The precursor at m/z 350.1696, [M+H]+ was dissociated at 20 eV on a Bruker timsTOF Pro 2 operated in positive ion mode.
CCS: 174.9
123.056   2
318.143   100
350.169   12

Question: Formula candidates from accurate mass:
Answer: C20H28ClNS (-2.2 ppm), C15H22F3N3O3 (+2.9 ppm), C18H21F2N3O2 (+6.1 ppm); 53 CHNOPSFCl formulas within 10 ppm
Question: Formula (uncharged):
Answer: C15H22F3N3O3
Question: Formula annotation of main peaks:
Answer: 318.143 C14H19F3N3O2+
Question: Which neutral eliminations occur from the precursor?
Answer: CH4O (methanol) to 318.143
Question: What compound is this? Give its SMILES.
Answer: COCc1nn(C)cc1C(=O)N1CC(C)(C)OC(C)(C(F)(F)F)C1
Question: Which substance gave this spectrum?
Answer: 4-[3-(methoxymethyl)-1-methyl-1H-pyrazole-4-carbonyl]-2,2,6-trimethyl-6-(trifluoromethyl)morpholine
